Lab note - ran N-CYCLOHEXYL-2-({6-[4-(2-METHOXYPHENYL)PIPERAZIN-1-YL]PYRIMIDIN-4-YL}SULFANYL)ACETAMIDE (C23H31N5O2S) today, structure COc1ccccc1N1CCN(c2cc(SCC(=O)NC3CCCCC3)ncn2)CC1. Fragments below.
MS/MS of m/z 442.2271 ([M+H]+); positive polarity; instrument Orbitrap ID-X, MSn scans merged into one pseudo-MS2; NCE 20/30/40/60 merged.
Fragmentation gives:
strong (>30%): 343.1219
medium (5-30%): 166.0431 168.0224 315.1272 442.2262
weak (<5%): 148.0754 153.0114 194.0380
